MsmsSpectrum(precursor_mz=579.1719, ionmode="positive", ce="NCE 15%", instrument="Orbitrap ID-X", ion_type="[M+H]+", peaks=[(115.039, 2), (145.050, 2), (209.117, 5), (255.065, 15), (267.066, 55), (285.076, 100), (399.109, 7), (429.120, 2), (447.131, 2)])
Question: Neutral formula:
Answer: C27H30O14
Question: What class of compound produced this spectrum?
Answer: Anthracenes / Anthraquinones
Question: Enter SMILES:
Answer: C(OC1OCC(O)C(O)C1O)C1OC(Oc2cc3c(c(OC)c2CO)C(=O)c2ccccc2C3=O)C(O)C(O)C1O
Question: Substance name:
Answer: damnacanthol-3-O-beta-primeveroside
